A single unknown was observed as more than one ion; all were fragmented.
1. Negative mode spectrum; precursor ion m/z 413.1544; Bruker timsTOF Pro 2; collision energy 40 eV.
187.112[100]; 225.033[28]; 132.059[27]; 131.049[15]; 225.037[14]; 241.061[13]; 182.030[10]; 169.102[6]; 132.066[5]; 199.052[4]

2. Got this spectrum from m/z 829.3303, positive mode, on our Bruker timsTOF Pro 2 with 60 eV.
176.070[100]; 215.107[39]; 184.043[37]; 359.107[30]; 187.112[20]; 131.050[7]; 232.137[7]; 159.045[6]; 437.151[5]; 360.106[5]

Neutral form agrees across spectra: 414.1617 from 413.1544 as [M-H]-; 414.1615 from 829.3303 as [2M+H]+.
What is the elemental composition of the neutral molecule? C22H26N2O4S. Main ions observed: from the [M-H]- precursor, 225.033 C9H9N2O3S-, 187.112 C13H15O-, 132.059 C9H8O-, 131.049 C9H7O-. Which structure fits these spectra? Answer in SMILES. CC(NC(=O)C1CC12CC(C)(C)Oc1ccccc12)c1cccc(S(N)(=O)=O)c1.
